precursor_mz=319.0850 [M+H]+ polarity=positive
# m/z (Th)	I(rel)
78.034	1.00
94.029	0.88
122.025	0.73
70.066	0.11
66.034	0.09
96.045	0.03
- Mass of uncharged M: 318.0771
- Formulas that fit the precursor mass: C16H15ClN2O3 (+1.9 ppm), C12H19N2O4PS (-8.1 ppm), C13H19ClN2O3S (-8.7 ppm); 75 CHNOPSFCl formulas within 10 ppm
- Which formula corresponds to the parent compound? C16H15ClN2O3
- Fingerprint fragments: 70.066 = pyrrolinium (proline/pyrrolidine immonium)
- Which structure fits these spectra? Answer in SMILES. O=C(c1ccncc1O)N1CCC(Oc2cccc(Cl)c2)C1
- Which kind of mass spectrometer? Bruker timsTOF Pro 2
- Which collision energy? 60 eV
- Collision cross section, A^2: 172.9
